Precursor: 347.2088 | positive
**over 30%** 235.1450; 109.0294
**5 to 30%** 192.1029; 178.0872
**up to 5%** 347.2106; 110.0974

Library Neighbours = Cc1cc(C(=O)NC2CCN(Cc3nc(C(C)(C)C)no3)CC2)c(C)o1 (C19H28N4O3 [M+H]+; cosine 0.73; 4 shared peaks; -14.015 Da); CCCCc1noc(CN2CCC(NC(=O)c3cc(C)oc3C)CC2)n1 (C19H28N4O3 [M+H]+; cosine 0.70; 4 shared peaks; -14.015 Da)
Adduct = [M+H]+
Formula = C18H26N4O3
Precursor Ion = C18H27N4O3+
Fragments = 235.1450 C13H19N2O2+; 192.1029 C11H14NO2+; 178.0872 C10H12NO2+; 109.0294 C6H5O2+
Smiles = Cc1occc1C(=O)NC1CCN(C(C)c2nc(C(C)C)no2)CC1
Instrument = Bruker timsTOF Pro 2
Collision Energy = stepped 20/40/60 eV
Ccs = 187.8
